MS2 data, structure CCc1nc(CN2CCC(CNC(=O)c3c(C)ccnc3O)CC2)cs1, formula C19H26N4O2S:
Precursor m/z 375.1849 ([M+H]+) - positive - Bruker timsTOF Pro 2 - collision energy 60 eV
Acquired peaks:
#m/z	Rel. Int.	Ion
70.9960	538
80.0501	129	C5H6N+
96.0814	117	C6H10N+
98.0971	59	C6H12N+
108.0453	26	C6H6NO+
110.0968	77	C7H12N+
126.0378	999	C6H8NS+
136.0399	570	C7H6NO2+
223.1269	52	C12H19N2S+
